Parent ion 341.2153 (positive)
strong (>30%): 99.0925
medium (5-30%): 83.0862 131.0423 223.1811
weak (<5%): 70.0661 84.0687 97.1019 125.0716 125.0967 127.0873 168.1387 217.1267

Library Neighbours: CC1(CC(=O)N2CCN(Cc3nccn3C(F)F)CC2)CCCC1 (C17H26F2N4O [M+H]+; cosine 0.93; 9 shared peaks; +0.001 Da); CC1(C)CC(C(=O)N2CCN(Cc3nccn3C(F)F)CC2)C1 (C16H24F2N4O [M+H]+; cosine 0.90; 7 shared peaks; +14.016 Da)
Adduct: [M+H]+
Neutral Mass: 340.2075
Candidate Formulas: C17H26F2N4O (+1.6 ppm), C16H31ClF2N2O (-3.7 ppm), C17H31F3OS (+9.6 ppm), C15H34ClN2O2P (+9.9 ppm); 28 CHNOPSFCl formulas within 10 ppm
Formula: C17H26F2N4O
Smiles: CC(C)(CC(=O)N1CCN(Cc2nccn2C(F)F)CC1)C1CC1
Instrument: Bruker timsTOF Pro 2
Collision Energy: 40 eV
Ccs: 182.1
